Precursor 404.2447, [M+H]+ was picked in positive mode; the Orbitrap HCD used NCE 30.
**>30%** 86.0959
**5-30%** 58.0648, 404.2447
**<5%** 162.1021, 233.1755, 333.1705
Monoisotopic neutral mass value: 403.2372. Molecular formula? C24H29N5O. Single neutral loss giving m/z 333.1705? C4H9N. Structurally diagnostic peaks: 58.0648 = dimethyliminium. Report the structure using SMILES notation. Cc1nc2cc(NC(=O)CCc3c[nH]c4ccccc34)ccc2n1CCCN(C)C.
